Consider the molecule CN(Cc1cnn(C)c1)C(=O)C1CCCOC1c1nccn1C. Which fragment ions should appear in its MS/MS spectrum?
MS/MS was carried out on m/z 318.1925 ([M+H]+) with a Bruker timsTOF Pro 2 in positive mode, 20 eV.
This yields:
318.1928: 1.00
193.0976: 0.69
95.0612: 0.68
287.1516: 0.07
177.1142: 0.05
261.1713: 0.05
CCS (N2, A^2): 169.6
